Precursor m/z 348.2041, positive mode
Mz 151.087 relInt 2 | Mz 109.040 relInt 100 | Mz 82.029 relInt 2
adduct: [M+H]+
neutral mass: 347.1957
formula: C17H25N5O3
fragments: 109.040 C5H5N2O+
rdbe: 8
smiles: Cc1c(C(=O)N2CCOCC2c2nnc(C(C)C)o2)cnn1C(C)C
instrument: Bruker timsTOF Pro 2
collision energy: 60 eV
ccs: 187.5
